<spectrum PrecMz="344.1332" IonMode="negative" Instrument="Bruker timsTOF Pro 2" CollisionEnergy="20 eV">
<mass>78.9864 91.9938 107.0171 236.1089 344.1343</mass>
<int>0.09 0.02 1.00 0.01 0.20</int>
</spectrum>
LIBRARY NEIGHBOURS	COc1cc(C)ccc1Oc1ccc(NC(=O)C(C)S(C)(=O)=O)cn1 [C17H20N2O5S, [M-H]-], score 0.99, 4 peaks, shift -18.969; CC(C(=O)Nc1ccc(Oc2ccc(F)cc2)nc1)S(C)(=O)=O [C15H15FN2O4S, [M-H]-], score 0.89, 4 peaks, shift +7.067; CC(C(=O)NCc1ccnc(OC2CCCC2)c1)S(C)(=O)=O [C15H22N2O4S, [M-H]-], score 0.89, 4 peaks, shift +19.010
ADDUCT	[M-H]-
CANDIDATE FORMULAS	C14H26F3NOS2 (-0.9 ppm), C19H23NO3S (+1.8 ppm), C14H30Cl2NO2P (+3.9 ppm), C10H20N9O3P (-6.4 ppm), C15H19N7OS (+9.6 ppm); 59 CHNOPSFCl formulas within 10 ppm
FORMULA	C19H23NO3S
SMILES	CC(C(=O)NC(CCc1ccccc1)c1ccccc1)S(C)(=O)=O
